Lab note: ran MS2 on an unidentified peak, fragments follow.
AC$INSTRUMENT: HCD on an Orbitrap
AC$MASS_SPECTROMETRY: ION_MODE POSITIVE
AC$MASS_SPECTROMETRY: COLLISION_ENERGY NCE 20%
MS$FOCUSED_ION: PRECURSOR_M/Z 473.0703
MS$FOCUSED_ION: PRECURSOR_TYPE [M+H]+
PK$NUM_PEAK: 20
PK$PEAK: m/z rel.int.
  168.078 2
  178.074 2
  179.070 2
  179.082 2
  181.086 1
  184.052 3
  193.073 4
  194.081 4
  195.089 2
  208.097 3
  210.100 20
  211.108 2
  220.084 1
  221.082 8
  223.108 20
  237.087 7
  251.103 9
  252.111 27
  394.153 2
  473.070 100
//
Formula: C22H21BrN2O5
Smiles: O(C)c1cc(C=NNC(=O)COc2ccc3ccccc3c2Br)c(OC)cc1OC
